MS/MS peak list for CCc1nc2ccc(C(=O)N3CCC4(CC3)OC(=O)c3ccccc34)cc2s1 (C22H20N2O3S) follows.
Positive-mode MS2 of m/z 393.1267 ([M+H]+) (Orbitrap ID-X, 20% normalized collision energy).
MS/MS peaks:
<5%: 208.043 219.059 | 5-30%: 169.065 186.091 207.059 375.116 | >30%: 190.032 393.127
